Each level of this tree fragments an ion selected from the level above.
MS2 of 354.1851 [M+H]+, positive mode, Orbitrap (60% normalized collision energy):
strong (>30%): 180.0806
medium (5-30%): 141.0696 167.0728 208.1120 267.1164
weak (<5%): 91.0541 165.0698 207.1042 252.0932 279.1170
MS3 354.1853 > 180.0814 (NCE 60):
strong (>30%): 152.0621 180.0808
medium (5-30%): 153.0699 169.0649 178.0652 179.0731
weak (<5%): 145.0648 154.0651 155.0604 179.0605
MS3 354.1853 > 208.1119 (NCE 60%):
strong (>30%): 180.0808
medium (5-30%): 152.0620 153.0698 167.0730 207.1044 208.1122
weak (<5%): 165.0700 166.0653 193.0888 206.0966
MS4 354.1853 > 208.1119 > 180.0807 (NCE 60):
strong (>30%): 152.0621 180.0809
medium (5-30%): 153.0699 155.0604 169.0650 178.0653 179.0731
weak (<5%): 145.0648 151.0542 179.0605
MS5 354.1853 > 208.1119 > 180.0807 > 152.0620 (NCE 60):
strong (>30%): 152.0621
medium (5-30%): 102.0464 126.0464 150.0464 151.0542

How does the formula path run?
C25H24NO+ -(C12H14O)-> C13H10N+
C25H24NO+ -(C10H10O)-> C15H14N+ -(C2H4)-> C13H10N+ -(CH2N)-> C12H8+
Formula	C25H23NO
Smiles	OC(c1ccc2ccccc2c1)(c1ccc2ccccc2c1)C1CCCN1
Name	(R)-DI-2-NAPHTHYLPROLINOL
